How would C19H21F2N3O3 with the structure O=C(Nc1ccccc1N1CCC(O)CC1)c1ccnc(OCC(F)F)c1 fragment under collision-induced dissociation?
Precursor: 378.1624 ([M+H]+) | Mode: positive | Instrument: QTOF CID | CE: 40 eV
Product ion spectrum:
Peak m/z	Intensity	label
119.061	0.15
132.070	0.13
133.077	0.19
145.077	0.16
158.042	0.30	C7H6F2NO+
169.077	0.39
173.108	1.00
175.088	0.19
186.037	0.92	C8H6F2NO2+
192.127	0.14
288.095	0.34	C15H12F2N3O+
306.105	0.13	C15H14F2N3O2+
316.126	0.19	C17H16F2N3O+
342.142	0.46	C19H18F2N3O+
360.153	0.37	C19H20F2N3O2+
378.164	0.15	C19H22F2N3O3+
Collision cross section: 193.4
